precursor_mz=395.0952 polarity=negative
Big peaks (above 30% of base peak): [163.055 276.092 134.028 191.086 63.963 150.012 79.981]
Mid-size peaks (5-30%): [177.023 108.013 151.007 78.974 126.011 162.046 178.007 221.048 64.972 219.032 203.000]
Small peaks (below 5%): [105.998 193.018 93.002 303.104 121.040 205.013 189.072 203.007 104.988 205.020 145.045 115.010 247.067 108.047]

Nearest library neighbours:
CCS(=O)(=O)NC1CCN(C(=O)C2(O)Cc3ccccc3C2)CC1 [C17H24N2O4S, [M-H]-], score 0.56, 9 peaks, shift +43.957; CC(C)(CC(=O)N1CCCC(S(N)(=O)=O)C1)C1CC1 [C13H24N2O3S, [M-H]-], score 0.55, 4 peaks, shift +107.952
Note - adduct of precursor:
[M-H]-
Formula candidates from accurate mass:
C17H21ClN4O3S (+0.5 ppm), C17H18ClF5N2O (-0.8 ppm), C18H19F2N2O4P (-6.5 ppm); 197 CHNOPSFCl formulas within 10 ppm
What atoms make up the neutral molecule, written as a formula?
C17H21ClN4O3S
Contained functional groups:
amide, sulfonamide, benzene ring, piperidine, pyrazole, aryl chloride
Candidate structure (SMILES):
CCS(=O)(=O)NC1CCN(C(=O)c2cnn(-c3ccc(Cl)cc3)c2)CC1
Instrument:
Bruker timsTOF Pro 2
CE:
60 eV
Collision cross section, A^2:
190.4
